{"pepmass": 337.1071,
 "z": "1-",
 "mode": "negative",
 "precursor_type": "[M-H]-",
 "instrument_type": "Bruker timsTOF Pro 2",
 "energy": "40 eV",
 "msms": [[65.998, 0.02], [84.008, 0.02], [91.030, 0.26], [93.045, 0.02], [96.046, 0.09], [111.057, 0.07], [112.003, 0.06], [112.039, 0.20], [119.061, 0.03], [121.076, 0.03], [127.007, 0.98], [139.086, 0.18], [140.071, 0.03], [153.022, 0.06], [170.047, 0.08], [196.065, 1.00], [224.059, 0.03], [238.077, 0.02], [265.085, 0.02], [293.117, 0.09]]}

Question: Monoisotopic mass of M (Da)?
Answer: 338.1146
Question: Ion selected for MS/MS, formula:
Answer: C15H18ClN4O3-
Question: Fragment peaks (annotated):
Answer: 196.065 C9H11ClN3-; 139.086 C7H11N2O-; 127.007 C5H4ClN2-; 112.039 C5H6NO2-; 91.030 C5H3N2-
Question: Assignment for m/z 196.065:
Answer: C9H11ClN3-
Question: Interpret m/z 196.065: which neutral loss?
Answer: C6H7NO3
Question: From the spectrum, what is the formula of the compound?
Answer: C15H19ClN4O3
Question: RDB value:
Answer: 8
Question: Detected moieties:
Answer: carboxylic acid; amide; secondary amine; aniline nitrogen; pyridine; piperazine; pyrrolidine
Question: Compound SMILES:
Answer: N1C(C(=O)O)CCC1C(=O)N1CCN(c2ncccc2Cl)CC1
